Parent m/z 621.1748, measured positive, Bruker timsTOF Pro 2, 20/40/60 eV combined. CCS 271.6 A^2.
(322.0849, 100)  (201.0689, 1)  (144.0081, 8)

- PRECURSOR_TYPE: [2M+Na]+
- Uncharged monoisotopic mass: 299.0940
- Suggest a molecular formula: C12H17N3O4S
- Determine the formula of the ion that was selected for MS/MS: C24H34N6NaO8S2+
- Main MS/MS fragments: 144.0081 C8H2NO2+
- Detected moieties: amide; sulfonamide; pyridine; piperidine
- Annotated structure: C(=O)(NC1CCCN(S(C)(=O)=O)C1)c1cccnc1O
